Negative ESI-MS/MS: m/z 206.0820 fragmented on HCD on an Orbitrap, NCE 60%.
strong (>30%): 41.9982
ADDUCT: [M-H]-
FORMULA: C11H13NO3
FRAGMENTS: 41.9982 CNO-
DIAGNOSTIC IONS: 41.9982 = cyanate
RDBE: 6
NAME: N-benzoyl-2-methylalanine
SMILES: CC(C)(NC(=O)c1ccccc1)C(=O)O
